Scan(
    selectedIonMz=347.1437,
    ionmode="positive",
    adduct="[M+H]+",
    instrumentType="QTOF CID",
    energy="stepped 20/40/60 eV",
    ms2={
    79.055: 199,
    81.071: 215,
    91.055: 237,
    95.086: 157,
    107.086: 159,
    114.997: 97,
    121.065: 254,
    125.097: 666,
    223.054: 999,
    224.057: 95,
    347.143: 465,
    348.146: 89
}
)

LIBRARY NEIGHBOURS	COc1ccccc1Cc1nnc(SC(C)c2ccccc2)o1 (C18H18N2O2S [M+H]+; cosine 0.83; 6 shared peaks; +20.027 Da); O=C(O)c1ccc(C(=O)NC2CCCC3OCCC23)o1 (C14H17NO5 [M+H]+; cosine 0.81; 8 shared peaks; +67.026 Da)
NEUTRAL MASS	346.1351
FORMULA	C18H22N2O3S
SMILES	COc1ccccc1Cc1nnc(SCC23CCCC2CCO3)o1
